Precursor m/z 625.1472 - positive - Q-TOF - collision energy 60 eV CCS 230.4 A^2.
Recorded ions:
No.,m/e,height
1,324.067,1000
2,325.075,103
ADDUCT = [2M+Na]+
NEUTRAL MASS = 301.0784
FORMULA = C13H16FNO4S
